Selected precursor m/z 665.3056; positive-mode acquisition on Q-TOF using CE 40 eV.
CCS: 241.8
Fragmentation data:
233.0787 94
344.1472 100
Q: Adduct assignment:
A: [2M+Na]+
Q: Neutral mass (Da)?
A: 321.1576
Q: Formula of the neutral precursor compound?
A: C17H23NO5
Q: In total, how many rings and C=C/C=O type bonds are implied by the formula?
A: 7
Q: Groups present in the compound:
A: carboxylic acid, amide, methoxy, benzene ring, piperidine
Q: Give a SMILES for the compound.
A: O=C(C(C)OCc1cccc(OC)c1)N1CCCCC1C(=O)O
